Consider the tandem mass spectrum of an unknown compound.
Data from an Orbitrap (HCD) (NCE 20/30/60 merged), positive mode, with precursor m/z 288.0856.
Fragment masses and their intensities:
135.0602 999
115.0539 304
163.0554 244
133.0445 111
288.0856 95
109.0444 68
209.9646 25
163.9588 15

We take [M+H-H2O]+, so the intact neutral weighs 288.0856 + 17.0033 = 305.0889 Da.
Neutral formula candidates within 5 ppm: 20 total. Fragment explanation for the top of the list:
C8H18ClF2N5OS +0.1 ppm, 94%
C7H18F2N5O2PS +0.7 ppm, 99%
C16H16FNO2S +1.0 ppm, 98%
C13H17F2NO3S -2.7 ppm, 98%
C13H14F3NO4 +4.6 ppm, 98%
Product-ion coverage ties C16H16FNO2S with C7H18F2N5O2PS; formula assigned as C16H16FNO2S (+1.0 ppm, RDBE 9).
Annotated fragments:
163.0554 C10H8FO+, loss of C6H7NS
135.0602 C9H8F+, loss of C7H7NOS
133.0445 C9H6F+, loss of C7H9NOS
115.0539 C9H7+, loss of C7H8FNOS
109.0444 C7H6F+, loss of C9H9NOS; fluorobenzyl
Annotated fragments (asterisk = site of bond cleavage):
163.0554 *C(=O)C1(c2ccc(F)cc2)CC1
135.0602 *C1(c2ccc(F)cc2)CC1
133.0445 *C1(c2ccc(F)cc2)CC1
115.0539 *c1ccc(C2(*)CC2)cc1
Correct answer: O=C(NCC(O)c1cccs1)C1(c2ccc(F)cc2)CC1 with formula C16H16FNO2S
